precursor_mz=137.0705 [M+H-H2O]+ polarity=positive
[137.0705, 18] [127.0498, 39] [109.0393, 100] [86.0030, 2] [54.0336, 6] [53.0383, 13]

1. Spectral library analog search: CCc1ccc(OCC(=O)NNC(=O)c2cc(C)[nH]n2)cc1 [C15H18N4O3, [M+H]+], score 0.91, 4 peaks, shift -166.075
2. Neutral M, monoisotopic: 154.0742
3. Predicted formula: C7H10N2O2
4. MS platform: Orbitrap ID-X
5. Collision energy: NCE 30%
